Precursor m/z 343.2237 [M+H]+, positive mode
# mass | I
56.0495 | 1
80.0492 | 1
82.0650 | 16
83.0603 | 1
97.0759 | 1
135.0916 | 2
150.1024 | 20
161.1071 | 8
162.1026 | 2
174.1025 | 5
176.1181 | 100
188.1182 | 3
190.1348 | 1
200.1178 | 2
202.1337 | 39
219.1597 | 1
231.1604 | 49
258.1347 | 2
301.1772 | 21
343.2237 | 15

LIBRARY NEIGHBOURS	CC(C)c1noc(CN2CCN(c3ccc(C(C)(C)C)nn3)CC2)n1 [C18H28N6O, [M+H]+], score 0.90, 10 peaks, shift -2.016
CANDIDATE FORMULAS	C18H26N6O (-1.1 ppm), C20H29F3O (-1.8 ppm), C17H30N2O5 (+2.8 ppm); 12 CHNOPSFCl formulas within 5 ppm
FORMULA	C18H26N6O
PRECURSOR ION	C18H27N6O+
FRAGMENTS	301.1772 C15H21N6O+, 231.1604 C13H19N4+, 202.1337 C12H16N3+, 176.1181 C10H14N3+, 174.1025 C10H12N3+, 161.1071 C10H13N2+, 150.1024 C8H12N3+, 82.0650 C5H8N+
SMILES	Cc1nc2c(c(N3CCN(Cc4nc(C(C)C)no4)CC3)n1)CCC2
NAME	1-{2-methyl-5H,6H,7H-cyclopenta[d]pyrimidin-4-yl}-4-{[3-(propan-2-yl)-1,2,4-oxadiazol-5-yl]methyl}piperazine
INSTRUMENT	Orbitrap ID-X
COLLISION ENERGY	45% (normalized)
